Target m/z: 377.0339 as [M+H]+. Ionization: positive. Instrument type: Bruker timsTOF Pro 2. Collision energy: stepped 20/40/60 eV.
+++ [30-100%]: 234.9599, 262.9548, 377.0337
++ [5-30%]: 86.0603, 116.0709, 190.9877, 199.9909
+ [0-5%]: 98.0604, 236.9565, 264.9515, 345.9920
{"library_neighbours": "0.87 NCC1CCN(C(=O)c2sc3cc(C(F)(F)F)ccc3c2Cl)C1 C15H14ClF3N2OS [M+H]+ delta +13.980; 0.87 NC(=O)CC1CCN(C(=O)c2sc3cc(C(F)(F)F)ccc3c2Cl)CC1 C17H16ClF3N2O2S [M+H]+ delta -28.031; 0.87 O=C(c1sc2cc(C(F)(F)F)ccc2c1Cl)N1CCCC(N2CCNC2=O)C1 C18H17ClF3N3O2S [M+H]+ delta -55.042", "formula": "C15H12ClF3N2O2S", "rdbe": "9", "name": "1-[3-chloro-6-(trifluoromethyl)-1-benzothiophene-2-carbonyl]-N-methylazetidine-3-carboxamide", "smiles": "CNC(=O)C1CN(C(=O)c2sc3cc(C(F)(F)F)ccc3c2Cl)C1"}
